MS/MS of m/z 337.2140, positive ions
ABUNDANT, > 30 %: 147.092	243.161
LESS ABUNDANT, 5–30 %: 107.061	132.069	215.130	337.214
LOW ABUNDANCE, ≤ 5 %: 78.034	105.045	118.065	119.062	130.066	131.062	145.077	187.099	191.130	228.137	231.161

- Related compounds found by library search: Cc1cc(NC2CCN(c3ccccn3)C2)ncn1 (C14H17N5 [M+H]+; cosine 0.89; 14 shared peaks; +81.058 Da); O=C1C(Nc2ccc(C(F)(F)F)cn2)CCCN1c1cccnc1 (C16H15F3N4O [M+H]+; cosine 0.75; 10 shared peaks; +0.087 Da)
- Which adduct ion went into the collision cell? [M+H]+
- Possible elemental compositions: C19H24N6 (+1.4 ppm), C15H32N2O4S (-4.6 ppm), C13H29ClN6O2 (+7.9 ppm), C12H29N6O3P (+8.5 ppm), C16H28N6S (-8.6 ppm); 27 CHNOPSFCl formulas within 10 ppm
- Write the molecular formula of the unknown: C19H24N6
- Main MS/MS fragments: 243.161 C14H19N4+, 231.161 C13H19N4+, 215.130 C12H15N4+, 147.092 C9H11N2+, 132.069 C8H8N2+, 130.066 C9H8N+, 107.061 C6H7N2+, 78.034 C5H4N+
- Functional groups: pyridine; pyrrolidine; pyrazole
- Can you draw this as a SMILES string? CC(C)(C)c1cc2c(NC3CCN(c4ccccn4)C3)nccn2n1
- Which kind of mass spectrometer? Bruker timsTOF Pro 2
- Energy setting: 40 eV
- CCS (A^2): 189.1
